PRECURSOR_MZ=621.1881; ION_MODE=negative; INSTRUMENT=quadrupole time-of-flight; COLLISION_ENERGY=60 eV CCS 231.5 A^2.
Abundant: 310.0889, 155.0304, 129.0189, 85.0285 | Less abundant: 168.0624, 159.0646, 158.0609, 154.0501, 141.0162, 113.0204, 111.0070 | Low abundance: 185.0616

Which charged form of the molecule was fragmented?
[2M-H]-
What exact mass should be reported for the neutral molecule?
311.0969
Suggest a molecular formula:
C15H15F2NO4
Exercise: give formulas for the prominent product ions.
168.0624 C9H8F2N-; 158.0609 C10H8NO-; 154.0501 C7H8NO3-; 141.0162 C7H3F2O-; 85.0285 C4H5O2-
Structure, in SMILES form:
C(=O)(O)C1CC1C(=O)N1CCOC(c2ccc(F)c(F)c2)C1
